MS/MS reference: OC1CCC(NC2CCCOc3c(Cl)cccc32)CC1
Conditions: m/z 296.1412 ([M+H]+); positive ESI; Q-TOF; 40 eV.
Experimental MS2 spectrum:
146.0731:100 181.0423:35[C10H10ClO+] 145.0653:34[C10H9O+] 125.0155:21[C7H6Cl+] 117.0702:18[C9H9+] 141.0109:9[C7H6ClO+] 131.0496:8[C9H7O+]
Collision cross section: 165.9
